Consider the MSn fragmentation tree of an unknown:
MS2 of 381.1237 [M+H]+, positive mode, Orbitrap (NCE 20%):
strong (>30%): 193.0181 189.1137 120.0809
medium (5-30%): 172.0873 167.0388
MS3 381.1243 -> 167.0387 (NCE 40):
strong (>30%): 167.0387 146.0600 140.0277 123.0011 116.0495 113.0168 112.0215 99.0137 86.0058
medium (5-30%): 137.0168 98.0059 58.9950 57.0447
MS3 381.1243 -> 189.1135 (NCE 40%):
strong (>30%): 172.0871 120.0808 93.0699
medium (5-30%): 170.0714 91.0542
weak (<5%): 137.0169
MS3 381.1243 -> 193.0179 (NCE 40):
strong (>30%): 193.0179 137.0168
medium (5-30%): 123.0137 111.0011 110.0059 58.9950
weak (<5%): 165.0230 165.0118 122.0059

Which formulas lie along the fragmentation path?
C17H17N8OS+ -(C11H10N4O)-> C6H7N4S+
C17H17N8OS+ -(C7H4N4OS)-> C10H13N4+
C17H17N8OS+ -(C10H12N4)-> C7H5N4OS+
Formula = C17H16N8OS
Smiles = O=C(NCc1ccccc1Cn1cncn1)Nc1cn[nH]c1-c1nccs1
